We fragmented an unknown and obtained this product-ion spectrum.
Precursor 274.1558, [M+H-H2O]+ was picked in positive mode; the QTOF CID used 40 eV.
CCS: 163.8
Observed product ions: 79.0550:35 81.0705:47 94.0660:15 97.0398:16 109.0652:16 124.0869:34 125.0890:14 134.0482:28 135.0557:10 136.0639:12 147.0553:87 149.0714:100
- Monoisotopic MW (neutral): 291.1583
- Precursor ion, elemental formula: C15H20N3O2+
- Identify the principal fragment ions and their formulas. 149.0714 C8H9N2O+, 147.0553 C8H7N2O+, 81.0705 C6H9+
- The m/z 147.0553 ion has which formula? C8H7N2O+
- Loss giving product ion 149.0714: C7H11NO
- Candidate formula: C15H21N3O3
- Sum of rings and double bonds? 7
- Present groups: amide, phenol, alcohol, pyrrolidine
- Propose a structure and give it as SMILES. CC(O)(CC(=O)N1CCCC1c1ccc(O)nn1)C1CC1
